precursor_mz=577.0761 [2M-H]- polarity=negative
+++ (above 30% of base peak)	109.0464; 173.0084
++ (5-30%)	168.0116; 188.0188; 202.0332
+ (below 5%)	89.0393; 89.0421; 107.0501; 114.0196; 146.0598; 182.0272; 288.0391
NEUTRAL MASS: 289.0420
FORMULA: C11H12FNO5S
SMILES: OC(=O)C1(O)CN(S(=O)(=O)c2c(C)cccc2F)C1
INSTRUMENT: Bruker timsTOF Pro 2
COLLISION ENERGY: 60 eV
CCS: 210.9
